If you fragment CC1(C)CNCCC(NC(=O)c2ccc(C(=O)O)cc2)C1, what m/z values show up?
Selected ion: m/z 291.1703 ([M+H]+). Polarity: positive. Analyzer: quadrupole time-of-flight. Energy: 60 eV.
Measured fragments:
large (above 30% of base peak): [126.129 149.025]
medium (5-30%): [98.098 84.081 121.029 97.102 149.036 96.081 93.035 103.018 81.071 82.066 79.055 110.097]
small (below 5%): [70.066 77.040 83.087 109.103 97.089 67.055]
Collision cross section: 173.9
